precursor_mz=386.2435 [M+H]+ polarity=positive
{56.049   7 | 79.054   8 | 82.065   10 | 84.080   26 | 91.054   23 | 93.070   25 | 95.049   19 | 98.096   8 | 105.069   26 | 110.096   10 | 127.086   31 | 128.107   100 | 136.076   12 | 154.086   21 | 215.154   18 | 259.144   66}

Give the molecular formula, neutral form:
C22H31N3O3
What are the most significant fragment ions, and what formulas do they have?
259.144 C15H19N2O2+; 128.107 C7H14NO+; 127.086 C6H11N2O+
What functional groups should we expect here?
amide, urea, benzene ring, piperidine
Connectivity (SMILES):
O=C(CCc1ccccc1)N1CCC(NC(=O)N2CCC3(CCO3)CC2)CC1
Instrument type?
Orbitrap ID-X
Energy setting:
merged NCE 20/30/60
